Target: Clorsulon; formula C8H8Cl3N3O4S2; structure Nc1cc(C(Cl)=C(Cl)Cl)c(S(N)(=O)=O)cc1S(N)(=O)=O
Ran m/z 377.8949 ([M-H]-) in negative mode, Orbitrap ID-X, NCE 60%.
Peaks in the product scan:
# peak_mz, int, label
50.0032, 18, 
56.9800, 33, 
57.9752, 36, 
61.9701, 26, NOS-
74.0031, 38, 
77.9651, 22, NO2S-
79.9807, 40, H2NO2S-
89.0140, 20, 
106.9956, 36, 
115.0297, 100, 
119.0246, 23, 
135.0018, 49, C6H3N2S-
142.0406, 79, 
146.0355, 36, 
161.9985, 19, 
241.9788, 17, 
